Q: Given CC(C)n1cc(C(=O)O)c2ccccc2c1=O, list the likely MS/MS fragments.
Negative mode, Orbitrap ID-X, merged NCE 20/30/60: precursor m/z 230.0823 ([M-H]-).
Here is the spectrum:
mz <- c(41.998, 144.045, 186.092, 230.082)
h <- c(10, 100, 9, 8)
ion <- c("CNO-", "C9H6NO-", "C12H12NO-", "C13H12NO3-")
